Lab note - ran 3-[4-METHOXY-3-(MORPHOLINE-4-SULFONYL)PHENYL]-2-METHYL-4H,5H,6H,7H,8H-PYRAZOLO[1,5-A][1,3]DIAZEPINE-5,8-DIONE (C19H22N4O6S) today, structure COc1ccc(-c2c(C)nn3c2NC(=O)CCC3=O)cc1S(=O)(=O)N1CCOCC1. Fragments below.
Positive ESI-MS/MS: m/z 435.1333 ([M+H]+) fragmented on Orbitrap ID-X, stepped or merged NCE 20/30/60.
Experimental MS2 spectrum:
strong (>30%): 284.1031 [C15H14N3O3+] 435.1328 [C19H23N4O6S+]
medium (5-30%): 86.0597 [C4H8NO+] 202.0972 [C11H12N3O+] 210.1022 [C13H12N3+] 238.0973 [C14H12N3O+] 256.1080 [C14H14N3O2+] 302.1136
